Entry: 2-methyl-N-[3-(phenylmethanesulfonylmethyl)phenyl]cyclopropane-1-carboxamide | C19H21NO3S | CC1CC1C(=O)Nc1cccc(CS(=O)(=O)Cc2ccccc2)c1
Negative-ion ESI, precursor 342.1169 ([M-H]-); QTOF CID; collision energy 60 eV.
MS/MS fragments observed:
moderate [5-30%]: [187.1006 [C12H13NO-]; 132.0451 [C8H6NO-]; 144.0456 [C9H6NO-]; 63.9633 [O2S-]]
major [above 30% of base peak]: [105.0592 [C7H7N-]]
